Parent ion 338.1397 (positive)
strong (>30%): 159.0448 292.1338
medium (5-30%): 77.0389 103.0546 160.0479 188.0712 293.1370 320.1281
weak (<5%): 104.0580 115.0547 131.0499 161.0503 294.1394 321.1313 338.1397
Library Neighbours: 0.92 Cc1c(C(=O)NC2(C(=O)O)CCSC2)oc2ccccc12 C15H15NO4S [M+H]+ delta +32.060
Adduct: [M+H]+
Candidate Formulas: C8H22F2N5O5P (-0.7 ppm), C10H23ClF3N5S (+2.8 ppm), C20H19NO4 (+3.0 ppm), C12H23F4NO3S (-3.1 ppm), C14H24ClNO6 (+9.5 ppm); 55 CHNOPSFCl formulas within 10 ppm
Formula: C20H19NO4
Groups: carboxylic acid, amide, benzene ring, furan
Smiles: Cc1c(C(=O)NCC(C)(C(=O)O)c2ccccc2)oc2ccccc12
Instrument: Bruker timsTOF Pro 2
Collision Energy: 20/40/60 eV combined
Ccs: 178.4
